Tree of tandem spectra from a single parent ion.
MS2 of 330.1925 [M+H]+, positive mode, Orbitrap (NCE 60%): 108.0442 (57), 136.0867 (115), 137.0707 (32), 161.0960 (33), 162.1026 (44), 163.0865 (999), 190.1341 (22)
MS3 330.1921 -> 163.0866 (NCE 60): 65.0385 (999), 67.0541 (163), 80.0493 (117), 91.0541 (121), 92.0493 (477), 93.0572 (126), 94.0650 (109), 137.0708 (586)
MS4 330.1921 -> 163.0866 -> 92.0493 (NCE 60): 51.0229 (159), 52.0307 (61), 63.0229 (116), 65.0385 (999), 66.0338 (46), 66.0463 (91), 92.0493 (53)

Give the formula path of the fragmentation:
C17H24N5O2+ -(C8H13N3O)-> C9H11N2O+ -(C3H5NO)-> C6H6N+
Which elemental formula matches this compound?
C17H23N5O2
Putative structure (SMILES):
Cc1cc(C)n(CCNC(=O)C(C)n2nc3c(cc2=O)CCC3)n1
